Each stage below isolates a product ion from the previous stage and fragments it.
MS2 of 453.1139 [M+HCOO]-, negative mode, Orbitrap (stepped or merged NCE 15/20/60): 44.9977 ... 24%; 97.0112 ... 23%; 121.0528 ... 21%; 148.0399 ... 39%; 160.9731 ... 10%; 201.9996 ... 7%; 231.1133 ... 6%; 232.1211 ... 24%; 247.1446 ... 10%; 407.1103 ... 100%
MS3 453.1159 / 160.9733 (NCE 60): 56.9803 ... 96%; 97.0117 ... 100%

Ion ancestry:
C20H25N2O6S2-, minus C15H20N2O4 gives C5H5O2S2-
Elemental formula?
C19H24N2O4S2
What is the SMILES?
COc1ccc(NC(=O)C2CCCN(S(=O)(=O)c3ccc(C)s3)C2)cc1C
